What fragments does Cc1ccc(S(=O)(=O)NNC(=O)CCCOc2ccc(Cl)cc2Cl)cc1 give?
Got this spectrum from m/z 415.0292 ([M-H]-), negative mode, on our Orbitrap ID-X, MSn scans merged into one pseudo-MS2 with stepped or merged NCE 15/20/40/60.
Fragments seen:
63.9623 46 O2S-
89.0033 7 C6HO-
91.0552 21 C7H7-
107.0502 3 C7H7O-
124.9800 17 C6H2ClO-
155.0168 46 C7H7O2S-
160.9562 100 C6H3Cl2O-
253.0644 3
